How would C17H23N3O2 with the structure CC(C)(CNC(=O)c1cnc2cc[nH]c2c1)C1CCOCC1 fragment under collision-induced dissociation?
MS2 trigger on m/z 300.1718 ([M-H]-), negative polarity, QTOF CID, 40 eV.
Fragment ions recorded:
m/z=116.0376 | h=22 | ann=C7H4N2-
m/z=117.0454 | h=34 | ann=C7H5N2-
m/z=144.0326 | h=4 | ann=C8H4N2O-
m/z=159.0432 | h=2
m/z=172.0515 | h=78 | ann=C9H6N3O-
m/z=214.0987 | h=6 | ann=C12H12N3O-
m/z=300.1724 | h=100 | ann=C17H22N3O2-
CCS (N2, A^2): 180.4
